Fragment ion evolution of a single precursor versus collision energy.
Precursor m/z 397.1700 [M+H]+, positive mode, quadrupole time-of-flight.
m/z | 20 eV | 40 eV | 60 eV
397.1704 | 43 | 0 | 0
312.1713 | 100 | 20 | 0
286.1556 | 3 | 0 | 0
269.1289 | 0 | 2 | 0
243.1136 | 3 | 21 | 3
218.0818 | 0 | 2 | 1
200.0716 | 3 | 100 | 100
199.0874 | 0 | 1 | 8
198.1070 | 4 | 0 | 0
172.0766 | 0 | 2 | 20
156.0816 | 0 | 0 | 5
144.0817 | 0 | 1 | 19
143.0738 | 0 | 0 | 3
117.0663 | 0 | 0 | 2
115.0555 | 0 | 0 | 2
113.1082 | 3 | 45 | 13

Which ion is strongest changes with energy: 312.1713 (C18H22N3O2+) at the low end, 200.0716 (C12H10NO2+) at the high end.
Peak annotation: 312.1713 C18H22N3O2+; 243.1136 C14H15N2O2+; 200.0716 C12H10NO2+; 172.0766 C11H10NO+; 144.0817 C10H10N+; 113.1082 C6H13N2+. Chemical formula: C21H24N4O2S. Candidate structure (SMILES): Cc1cc(C)c2ncc(C(=O)N3CCN(C(C)c4nccs4)CC3)c(O)c2c1.
